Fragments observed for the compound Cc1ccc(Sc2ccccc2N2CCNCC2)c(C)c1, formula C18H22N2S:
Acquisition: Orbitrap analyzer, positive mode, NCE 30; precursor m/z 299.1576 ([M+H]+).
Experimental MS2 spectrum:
INTENSE, >30% at m/z 150.037 [C8H8NS+] / 299.158 [C18H23N2S+].
MODERATE, 5-30% at m/z 44.049 [C2H6N+] / 120.081 [C8H10N+] / 148.021 [C8H6NS+] / 162.115 [C10H14N2+] / 176.053 [C10H10NS+] / 256.115 [C16H18NS+].
FAINT, <5% at m/z 109.011 [C6H5S+] / 119.073 [C8H9N+] / 147.092 [C9H11N2+] / 161.107 [C10H13N2+] / 193.079 [C10H13N2S+].
